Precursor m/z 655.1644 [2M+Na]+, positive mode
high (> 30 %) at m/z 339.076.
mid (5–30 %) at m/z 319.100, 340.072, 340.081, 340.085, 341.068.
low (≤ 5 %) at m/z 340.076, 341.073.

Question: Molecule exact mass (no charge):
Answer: 316.0882
Question: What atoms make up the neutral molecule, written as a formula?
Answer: C16H16N2O3S
Question: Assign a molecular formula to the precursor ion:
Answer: C32H32N4NaO6S2+
Question: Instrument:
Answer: Bruker timsTOF Pro 2
Question: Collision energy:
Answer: 40 eV
Question: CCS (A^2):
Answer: 264.1
